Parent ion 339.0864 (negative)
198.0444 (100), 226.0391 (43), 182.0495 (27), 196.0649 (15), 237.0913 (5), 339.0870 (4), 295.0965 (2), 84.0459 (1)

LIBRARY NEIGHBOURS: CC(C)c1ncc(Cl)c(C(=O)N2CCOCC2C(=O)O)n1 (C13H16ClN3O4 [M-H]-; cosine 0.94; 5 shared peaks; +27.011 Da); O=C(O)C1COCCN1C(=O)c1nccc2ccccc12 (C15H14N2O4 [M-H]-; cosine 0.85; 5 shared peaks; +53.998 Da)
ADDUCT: [M-H]-
CANDIDATE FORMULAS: C14H17ClN4O4 (-0.5 ppm), C13H25O4PS2 (+1.4 ppm), C13H22Cl2N2O4 (-5.8 ppm), C12H18F2N2O5S (+9.5 ppm), C9H14F6N4O3 (-9.8 ppm); 93 CHNOPSFCl formulas within 10 ppm
FORMULA: C14H17ClN4O4
FRAGMENTS: 237.0913 C11H14ClN4-; 226.0391 C9H9ClN3O2-; 198.0444 C8H9ClN3O-; 182.0495 C8H9ClN3-
SMILES: c1(N2CCCC2)ncc(Cl)c(C(=O)N2CCOCC2C(=O)O)n1
NAME: 4-[5-chloro-2-(pyrrolidin-1-yl)pyrimidine-4-carbonyl]morpholine-3-carboxylic acid
INSTRUMENT: Bruker timsTOF Pro 2
COLLISION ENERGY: 20/40/60 eV combined
CCS: 177.1
